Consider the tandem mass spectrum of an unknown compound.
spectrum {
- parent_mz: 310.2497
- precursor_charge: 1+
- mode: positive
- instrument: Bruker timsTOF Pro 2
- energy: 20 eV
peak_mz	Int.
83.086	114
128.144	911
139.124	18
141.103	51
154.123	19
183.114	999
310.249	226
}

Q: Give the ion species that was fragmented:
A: [M+H]+
Q: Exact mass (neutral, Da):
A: 309.2416
Q: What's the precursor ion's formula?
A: C17H32N3O2+
Q: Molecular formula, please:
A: C17H31N3O2
Q: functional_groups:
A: amide; urea; piperidine
Q: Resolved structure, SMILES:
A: C1CCC(CNC(=O)N(CC)C2CC(C)(C)C2)CN1C(C)=O
